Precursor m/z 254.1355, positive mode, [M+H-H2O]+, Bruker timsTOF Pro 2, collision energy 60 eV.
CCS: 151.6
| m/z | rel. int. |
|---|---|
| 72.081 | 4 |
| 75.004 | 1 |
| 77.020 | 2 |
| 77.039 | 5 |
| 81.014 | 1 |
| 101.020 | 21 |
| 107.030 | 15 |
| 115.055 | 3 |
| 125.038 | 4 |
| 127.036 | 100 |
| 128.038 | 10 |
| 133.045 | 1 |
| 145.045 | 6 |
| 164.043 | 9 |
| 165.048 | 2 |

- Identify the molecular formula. C14H19F2NO2
- Note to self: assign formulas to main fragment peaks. 164.043 C10H6F2+, 127.036 C7H5F2+, 107.030 C7H4F+
- Equivalents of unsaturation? 5
- Can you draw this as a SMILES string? CC(C)(O)CNC(=O)CCCc1ccc(F)c(F)c1
